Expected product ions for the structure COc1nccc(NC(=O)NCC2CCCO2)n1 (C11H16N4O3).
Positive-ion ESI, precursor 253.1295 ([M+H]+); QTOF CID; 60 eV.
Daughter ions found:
mz 81.0455 intens 6 (C4H5N2+), mz 82.0294 intens 8 (C4H4NO+), mz 83.0609 intens 4 (C4H7N2+), mz 94.0412 intens 25 (C4H4N3+), mz 95.0251 intens 36 (C4H3N2O+)
mz 108.0571 intens 5 (C5H6N3+), mz 109.0403 intens 100 (C5H5N2O+), mz 126.0668 intens 34 (C5H8N3O+)
